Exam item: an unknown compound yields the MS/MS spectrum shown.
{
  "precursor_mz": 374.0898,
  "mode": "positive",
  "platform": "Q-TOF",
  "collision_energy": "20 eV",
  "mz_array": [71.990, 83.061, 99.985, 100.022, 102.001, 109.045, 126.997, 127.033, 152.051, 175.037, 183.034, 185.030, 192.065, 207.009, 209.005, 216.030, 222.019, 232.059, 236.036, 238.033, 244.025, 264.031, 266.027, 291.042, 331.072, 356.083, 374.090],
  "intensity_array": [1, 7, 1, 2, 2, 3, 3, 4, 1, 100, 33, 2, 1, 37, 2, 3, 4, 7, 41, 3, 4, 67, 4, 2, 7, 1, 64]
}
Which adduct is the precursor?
[M+H]+
Write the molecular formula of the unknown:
C14H14F3N5O2S
SMILES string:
O=C(CSc1nnnn1C1CC1)NCc1ccccc1OC(F)(F)F
